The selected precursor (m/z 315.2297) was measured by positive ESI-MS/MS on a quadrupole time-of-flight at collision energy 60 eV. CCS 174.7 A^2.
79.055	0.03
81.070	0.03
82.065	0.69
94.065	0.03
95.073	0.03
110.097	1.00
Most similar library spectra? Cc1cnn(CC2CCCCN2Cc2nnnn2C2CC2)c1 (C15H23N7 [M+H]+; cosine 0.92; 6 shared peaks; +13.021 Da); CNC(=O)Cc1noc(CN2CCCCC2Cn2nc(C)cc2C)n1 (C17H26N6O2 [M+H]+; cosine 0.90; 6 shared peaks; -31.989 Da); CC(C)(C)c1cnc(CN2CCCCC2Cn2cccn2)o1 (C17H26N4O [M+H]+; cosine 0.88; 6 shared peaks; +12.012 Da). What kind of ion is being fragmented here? [M+H]+. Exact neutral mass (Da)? 314.2219. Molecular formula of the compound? C17H26N6. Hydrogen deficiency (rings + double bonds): 8. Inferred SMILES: c1cnn(CC2CCCCN2Cc2nnc3n2CCCCC3)c1. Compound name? 2-[(1H-pyrazol-1-yl)methyl]-1-({5H,6H,7H,8H,9H-[1,2,4]triazolo[4,3-a]azepin-3-yl}methyl)piperidine.
